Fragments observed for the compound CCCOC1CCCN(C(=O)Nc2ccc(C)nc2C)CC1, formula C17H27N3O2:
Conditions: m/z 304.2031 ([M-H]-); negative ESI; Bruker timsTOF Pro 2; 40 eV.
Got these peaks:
strong (>30%): 121.077 [C7H9N2-] 147.057 [C8H7N2O-]
medium (5-30%): 119.060 [C7H7N2-] 244.147 [C14H18N3O-]
weak (<5%): 304.208
Ion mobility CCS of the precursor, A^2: 182.0
